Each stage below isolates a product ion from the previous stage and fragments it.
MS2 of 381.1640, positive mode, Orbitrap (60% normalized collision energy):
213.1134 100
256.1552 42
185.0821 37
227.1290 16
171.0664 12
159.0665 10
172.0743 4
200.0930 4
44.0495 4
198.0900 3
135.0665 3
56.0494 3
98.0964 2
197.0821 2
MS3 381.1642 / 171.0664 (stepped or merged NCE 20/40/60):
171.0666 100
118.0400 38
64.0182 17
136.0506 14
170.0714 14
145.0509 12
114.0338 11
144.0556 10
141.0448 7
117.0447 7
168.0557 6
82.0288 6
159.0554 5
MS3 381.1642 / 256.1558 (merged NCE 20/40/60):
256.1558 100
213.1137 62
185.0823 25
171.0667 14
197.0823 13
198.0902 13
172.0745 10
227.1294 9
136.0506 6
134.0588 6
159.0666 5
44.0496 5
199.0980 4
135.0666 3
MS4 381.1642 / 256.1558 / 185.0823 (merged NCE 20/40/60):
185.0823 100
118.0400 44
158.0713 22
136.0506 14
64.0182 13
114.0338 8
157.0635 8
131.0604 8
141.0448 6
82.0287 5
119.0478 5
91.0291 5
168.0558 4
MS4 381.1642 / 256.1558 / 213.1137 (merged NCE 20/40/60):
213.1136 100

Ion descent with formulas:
C17H20F3N6O+, minus C8H13F3N2O gives C9H7N4+
C17H20F3N6O+, minus C3H2F3NO gives C14H18N5+, minus C4H9N gives C10H9N4+
C17H20F3N6O+, minus C3H2F3NO gives C14H18N5+, minus C2H5N gives C12H13N4+
1. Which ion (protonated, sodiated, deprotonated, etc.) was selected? [M+H]+
2. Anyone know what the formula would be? C17H19F3N6O
3. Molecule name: Upadacitinib
4. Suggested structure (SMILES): CCC1CN(C(=O)NCC(F)(F)F)CC1c1cnc2cnc3[nH]ccc3n12
